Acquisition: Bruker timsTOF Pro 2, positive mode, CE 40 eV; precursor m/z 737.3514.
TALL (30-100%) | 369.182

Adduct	[2M+H]+
Formula	C21H24N2O4
Fragments	369.182 C21H25N2O4+
Smiles	O=C1OCCN1c1cccc2c1CCN(CC(O)COc1ccccc1)C2
Name	3-[2-(2-hydroxy-3-phenoxypropyl)-1,2,3,4-tetrahydroisoquinolin-5-yl]-1,3-oxazolidin-2-one
